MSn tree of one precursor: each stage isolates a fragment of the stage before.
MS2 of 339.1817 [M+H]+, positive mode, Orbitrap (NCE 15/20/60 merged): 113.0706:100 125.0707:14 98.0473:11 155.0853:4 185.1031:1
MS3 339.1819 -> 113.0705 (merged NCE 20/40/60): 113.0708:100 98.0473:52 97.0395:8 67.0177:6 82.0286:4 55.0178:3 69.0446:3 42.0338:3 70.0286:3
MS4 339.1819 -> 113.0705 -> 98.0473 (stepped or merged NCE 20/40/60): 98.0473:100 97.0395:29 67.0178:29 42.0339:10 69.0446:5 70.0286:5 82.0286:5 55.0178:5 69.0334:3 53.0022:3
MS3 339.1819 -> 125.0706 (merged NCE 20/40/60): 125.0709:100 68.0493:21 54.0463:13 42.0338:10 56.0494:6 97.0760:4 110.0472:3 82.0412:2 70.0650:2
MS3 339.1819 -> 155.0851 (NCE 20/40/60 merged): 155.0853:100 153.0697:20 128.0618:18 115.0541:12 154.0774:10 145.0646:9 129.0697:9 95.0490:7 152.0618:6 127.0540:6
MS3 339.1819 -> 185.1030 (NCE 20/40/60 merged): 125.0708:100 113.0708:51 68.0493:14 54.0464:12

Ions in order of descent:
C19H23N4O2+ -(C14H14N2O)-> C5H9N2O+ -(CH3)-> C4H6N2O+
C19H23N4O2+ -(C13H14N2O)-> C6H9N2O+
C19H23N4O2+ -(C7H12N4O2)-> C12H11+
C19H23N4O2+ -(C12H10)-> C7H13N4O2+
Formula	C19H22N4O2
Smiles	c1(OC)nn(C)cc1CNC(=O)NC(C)c1cccc2ccccc12
